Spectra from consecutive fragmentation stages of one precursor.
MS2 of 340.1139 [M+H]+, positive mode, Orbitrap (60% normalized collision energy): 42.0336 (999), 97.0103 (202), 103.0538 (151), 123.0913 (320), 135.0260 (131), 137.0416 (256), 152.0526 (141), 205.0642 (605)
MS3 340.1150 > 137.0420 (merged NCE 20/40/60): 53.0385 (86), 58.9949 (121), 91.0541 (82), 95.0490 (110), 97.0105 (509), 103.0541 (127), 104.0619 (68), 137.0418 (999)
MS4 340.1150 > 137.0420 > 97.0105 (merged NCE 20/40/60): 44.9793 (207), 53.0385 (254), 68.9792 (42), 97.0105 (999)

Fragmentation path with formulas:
C15H22N3O2S2+ -(C7H13N3O2S)-> C8H9S+ -(C3H4)-> C5H5S+
Suggest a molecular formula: C15H21N3O2S2. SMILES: CC(C)c1nc(S(=O)(=O)N2CCC(c3ccsc3)C2)cn1C.
